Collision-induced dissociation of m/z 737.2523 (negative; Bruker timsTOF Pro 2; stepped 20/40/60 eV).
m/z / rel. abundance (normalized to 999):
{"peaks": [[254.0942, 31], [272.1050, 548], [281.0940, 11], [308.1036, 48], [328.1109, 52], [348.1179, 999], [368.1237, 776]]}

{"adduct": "[2M-H]-", "formula": "C17H18F3N3O3", "groups": "amide, phenol, benzene ring, morpholine, pyrazole, trifluoromethyl", "smiles": "O=C(c1cnn(CCC(F)(F)F)c1)N1CCOC(c2cccc(O)c2)C1"}
